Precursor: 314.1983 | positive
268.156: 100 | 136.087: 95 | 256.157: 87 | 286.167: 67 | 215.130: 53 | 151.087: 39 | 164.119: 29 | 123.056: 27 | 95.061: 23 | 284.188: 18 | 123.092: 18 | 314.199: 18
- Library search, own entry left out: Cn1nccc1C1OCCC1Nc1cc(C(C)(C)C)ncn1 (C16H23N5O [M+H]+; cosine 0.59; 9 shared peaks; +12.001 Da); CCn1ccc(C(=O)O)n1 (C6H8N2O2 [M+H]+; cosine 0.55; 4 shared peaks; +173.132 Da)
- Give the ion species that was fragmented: [M+H]+
- Which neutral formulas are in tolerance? C17H23N5O (+2.4 ppm), C16H28ClN3O (-3.4 ppm), C17H31NS2 (+3.9 ppm); 16 CHNOPSFCl formulas within 10 ppm
- Which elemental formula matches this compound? C17H23N5O
- Fragmentation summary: 286.167 C15H20N5O+, 268.156 C15H18N5+, 256.157 C14H18N5+, 151.087 C8H11N2O+, 136.087 C7H10N3+
- Elucidated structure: Cc1cc(NC2CCOC2c2ccnn2C)nc(C2CCC2)n1
- Which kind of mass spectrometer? Bruker timsTOF Pro 2
- Which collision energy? 40 eV
- CCS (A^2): 177.1
